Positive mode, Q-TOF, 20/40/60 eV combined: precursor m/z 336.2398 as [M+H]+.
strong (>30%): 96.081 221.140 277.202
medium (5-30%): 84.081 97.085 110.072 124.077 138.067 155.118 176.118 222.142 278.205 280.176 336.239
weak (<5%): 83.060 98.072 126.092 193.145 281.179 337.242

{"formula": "C17H29N5O2", "groups": "amide; tertiary amine; piperidine; pyrazole", "smiles": "C(C(N)=O)C1CCCCN1CC(=O)Nc1cc(C)nn1C(C)(C)C"}
